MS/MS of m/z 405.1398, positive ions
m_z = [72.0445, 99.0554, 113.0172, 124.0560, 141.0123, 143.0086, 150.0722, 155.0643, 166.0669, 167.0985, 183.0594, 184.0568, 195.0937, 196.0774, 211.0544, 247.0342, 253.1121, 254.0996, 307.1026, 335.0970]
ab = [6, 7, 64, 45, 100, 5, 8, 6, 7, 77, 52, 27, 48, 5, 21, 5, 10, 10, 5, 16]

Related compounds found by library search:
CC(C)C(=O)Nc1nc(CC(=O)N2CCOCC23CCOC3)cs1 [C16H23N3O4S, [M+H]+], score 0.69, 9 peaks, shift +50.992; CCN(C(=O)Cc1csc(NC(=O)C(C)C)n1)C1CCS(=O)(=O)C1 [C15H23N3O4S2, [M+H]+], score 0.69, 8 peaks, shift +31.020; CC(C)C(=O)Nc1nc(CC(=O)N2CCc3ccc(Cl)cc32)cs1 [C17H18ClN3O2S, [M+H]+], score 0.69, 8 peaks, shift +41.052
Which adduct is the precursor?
[M+H]+
Formula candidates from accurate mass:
C13H27Cl2FN6OS (-0.7 ppm), C19H21FN4O3S (+1.7 ppm), C12H29N4O5PS2 (+2.0 ppm), C19H16N8O3 (-5.0 ppm), C14H24N6O4S2 (+6.1 ppm); 166 CHNOPSFCl formulas within 10 ppm
Write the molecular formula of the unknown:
C19H21FN4O3S
RDBE:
11
Give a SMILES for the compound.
CC(C)C(=O)Nc1nc(CC(=O)N2CCNC(=O)C2c2ccccc2F)cs1
MS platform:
Bruker timsTOF Pro 2
CE:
40 eV
CCS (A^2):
200.2
